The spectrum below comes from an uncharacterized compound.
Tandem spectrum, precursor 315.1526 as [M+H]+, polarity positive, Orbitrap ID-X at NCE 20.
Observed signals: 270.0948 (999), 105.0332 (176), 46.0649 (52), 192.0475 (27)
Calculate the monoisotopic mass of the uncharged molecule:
314.1453
Ion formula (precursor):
C18H23N2OS+
Key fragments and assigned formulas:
270.0948 C16H16NOS+, 105.0332 C7H5O+, 46.0649 C2H8N+
What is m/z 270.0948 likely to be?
C16H16NOS+
What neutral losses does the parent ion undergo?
C2H7N (dimethylamine or ethylamine) to 270.0948
Peaks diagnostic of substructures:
105.0332 = benzoyl
Which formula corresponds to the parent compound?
C18H22N2OS
Number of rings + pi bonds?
9
Which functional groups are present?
amide, tertiary amine, benzene ring, thiophene
Can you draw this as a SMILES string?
CN(C)Cc1sc2c(c1NC(=O)c1ccccc1)CCCC2
